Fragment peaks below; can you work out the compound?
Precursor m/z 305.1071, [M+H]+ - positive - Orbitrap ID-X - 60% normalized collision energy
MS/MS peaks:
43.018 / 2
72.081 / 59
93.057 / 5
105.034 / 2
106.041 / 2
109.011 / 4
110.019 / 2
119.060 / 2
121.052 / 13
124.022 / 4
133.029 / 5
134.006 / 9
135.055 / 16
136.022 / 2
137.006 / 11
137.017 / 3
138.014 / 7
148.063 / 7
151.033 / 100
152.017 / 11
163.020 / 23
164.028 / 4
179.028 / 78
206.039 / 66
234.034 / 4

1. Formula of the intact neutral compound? C14H16N4O2S
2. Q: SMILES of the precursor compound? Cc1ccc(C(c2sc3ncnn3c2O)N2CCCC2)o1
